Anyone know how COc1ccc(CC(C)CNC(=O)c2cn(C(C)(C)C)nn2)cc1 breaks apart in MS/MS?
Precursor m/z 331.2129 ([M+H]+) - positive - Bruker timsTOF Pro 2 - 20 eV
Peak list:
Tall [>30%]: 190.0870 / 202.1233 / 212.1078 / 247.1445 / 275.1506
Medium [5-30%]: 121.0651 / 162.0919 / 185.0963 / 186.0920 / 213.1003 / 229.1346 / 331.2138
